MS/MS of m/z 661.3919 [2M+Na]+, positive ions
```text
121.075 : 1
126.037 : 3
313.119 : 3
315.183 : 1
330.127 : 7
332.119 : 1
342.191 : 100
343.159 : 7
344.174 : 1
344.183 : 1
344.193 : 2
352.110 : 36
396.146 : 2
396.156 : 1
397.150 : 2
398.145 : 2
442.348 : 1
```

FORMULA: C16H25N5O2
SMILES: C1(=O)NCC2CN(C(=O)c3cnn(CC(C)C)c3CC)CCN12
NAME: 7-[5-ethyl-1-(2-methylpropyl)-1H-pyrazole-4-carbonyl]-octahydroimidazo[1,5-a]pyrazin-3-one
INSTRUMENT: Bruker timsTOF Pro 2
COLLISION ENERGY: stepped 20/40/60 eV
CCS: 254.5
